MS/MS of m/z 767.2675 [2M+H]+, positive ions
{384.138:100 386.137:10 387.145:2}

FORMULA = C20H21N3O3S
INSTRUMENT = Bruker timsTOF Pro 2
COLLISION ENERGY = 20 eV
CCS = 254.6
